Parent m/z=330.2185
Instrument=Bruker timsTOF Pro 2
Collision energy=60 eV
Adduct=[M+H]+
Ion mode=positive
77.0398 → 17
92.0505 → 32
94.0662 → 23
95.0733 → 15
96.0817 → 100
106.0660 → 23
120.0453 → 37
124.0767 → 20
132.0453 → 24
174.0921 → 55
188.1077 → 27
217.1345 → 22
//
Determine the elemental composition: C19H27N3O2. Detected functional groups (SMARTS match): amide; tertiary amine; benzene ring; piperidine. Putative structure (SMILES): O=C(CN1CCC(C(=O)Nc2ccccc2)CC1)NC1CCCC1.
